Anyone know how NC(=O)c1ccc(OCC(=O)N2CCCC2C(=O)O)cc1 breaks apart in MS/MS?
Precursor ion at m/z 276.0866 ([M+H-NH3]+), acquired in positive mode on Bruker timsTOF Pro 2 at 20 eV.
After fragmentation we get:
m/z 70.0657 | 9%; 98.0601 | 8%; 100.0767 | 2%; 114.0552 | 3%; 121.0288 | 100%; 128.0710 | 23%; 156.0661 | 41%; 276.0872 | 40%.
